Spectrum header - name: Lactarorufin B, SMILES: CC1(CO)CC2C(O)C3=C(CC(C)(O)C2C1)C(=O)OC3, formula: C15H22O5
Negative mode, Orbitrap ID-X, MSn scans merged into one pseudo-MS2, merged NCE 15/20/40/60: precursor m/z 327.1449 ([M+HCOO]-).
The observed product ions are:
peaks = {44.9979: (100, "CHO2-"), 57.0344: (8, "C3H5O-"), 69.0344: (8, "C4H5O-"), 97.0658: (8, "C6H9O-"), 219.1382: (12, "C14H19O2-"), 237.1485: (10, "C14H21O3-"), 281.1378: (53, "C15H21O5-"), 327.1426: 35}
